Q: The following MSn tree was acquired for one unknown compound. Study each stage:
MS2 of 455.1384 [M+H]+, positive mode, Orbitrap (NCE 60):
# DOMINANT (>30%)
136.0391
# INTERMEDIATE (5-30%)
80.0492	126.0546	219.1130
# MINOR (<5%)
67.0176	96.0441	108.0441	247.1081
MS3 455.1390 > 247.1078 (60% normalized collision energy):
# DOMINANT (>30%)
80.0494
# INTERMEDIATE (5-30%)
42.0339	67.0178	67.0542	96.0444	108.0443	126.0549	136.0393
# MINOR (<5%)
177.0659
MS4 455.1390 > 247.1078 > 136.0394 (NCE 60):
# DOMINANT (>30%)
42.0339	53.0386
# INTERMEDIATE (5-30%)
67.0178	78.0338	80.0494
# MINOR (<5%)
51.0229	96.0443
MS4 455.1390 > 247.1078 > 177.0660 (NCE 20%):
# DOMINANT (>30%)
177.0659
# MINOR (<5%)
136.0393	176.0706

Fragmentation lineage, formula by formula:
C22H23N4O5S+ -(C9H8N2O2S)-> C13H15N2O3+ -(C6H9NO)-> C7H6NO2+
C22H23N4O5S+ -(C9H8N2O2S)-> C13H15N2O3+ -(C4H6O)-> C9H9N2O2+
{"formula": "C22H22N4O5S", "smiles": "Cn1ccc(C(=O)N2CCCCC2C(=O)Nc2nc3cc4c(cc3s2)OCCO4)cc1=O"}
